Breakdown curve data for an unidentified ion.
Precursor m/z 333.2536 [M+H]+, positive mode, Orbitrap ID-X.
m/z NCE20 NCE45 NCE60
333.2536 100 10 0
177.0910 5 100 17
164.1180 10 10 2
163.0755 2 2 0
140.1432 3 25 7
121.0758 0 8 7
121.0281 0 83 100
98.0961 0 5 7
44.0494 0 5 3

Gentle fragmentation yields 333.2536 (C20H33N2O2+) as the main ion, while stronger fragmentation makes 121.0281 (C7H5O2+) the main ion.
fragments: 177.0910 C11H13O2+; 140.1432 C9H18N+; 121.0281 C7H5O2+
formula: C20H32N2O2
smiles: CCCCOc1ccc(C(=O)NCC2CCN(C(C)C)CC2)cc1
